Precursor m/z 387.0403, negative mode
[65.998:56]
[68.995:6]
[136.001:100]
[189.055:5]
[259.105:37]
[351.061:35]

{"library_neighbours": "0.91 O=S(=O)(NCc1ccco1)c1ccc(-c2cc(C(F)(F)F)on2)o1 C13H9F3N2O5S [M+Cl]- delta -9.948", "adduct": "[M+Cl]-", "candidate_formulas": "C13H15F3N2O4S (+1.2 ppm), C10H20Cl2F2N4OS (+1.7 ppm), C10H22ClFN2O4S2 (+4.4 ppm); 66 CHNOPSFCl formulas within 5 ppm", "formula": "C13H15F3N2O4S", "precursor_ion": "C13H15ClF3N2O4S-", "groups": "sulfonamide, furan, trifluoromethyl", "smiles": "O=S(=O)(NCCC(C)C)c1ccc(-c2cc(C(F)(F)F)on2)o1", "name": "N-(3-METHYLBUTYL)-5-[5-(TRIFLUOROMETHYL)-1,2-OXAZOL-3-YL]FURAN-2-SULFONAMIDE", "instrument": "Orbitrap ID-X, MSn scans merged into one pseudo-MS2", "collision_energy": "merged NCE 15/20/40/60"}
